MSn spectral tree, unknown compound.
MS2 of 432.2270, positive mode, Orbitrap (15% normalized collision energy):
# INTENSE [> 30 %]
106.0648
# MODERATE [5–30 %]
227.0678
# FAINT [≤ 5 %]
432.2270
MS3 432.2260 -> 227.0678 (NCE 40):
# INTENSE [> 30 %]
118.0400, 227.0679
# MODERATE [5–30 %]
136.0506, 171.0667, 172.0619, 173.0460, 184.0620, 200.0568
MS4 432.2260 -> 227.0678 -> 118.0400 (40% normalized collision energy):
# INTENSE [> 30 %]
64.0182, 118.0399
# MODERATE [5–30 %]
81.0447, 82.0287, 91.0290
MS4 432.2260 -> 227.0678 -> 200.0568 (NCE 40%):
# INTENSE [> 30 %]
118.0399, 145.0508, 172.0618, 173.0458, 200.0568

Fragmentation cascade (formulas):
C22H26N9O+ -(C12H19N3)-> C10H7N6O+ -(C4H3N3O)-> C6H4N3+
C22H26N9O+ -(C12H19N3)-> C10H7N6O+ -(CHN)-> C9H6N5O+
- Fragmented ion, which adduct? [M+H]+
- So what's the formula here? C22H25N9O
- Deduced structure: CN1CCN(Cc2ccc(NC(=O)c3[nH]ncc3Nc3ncnc4[nH]ccc34)cc2)CC1
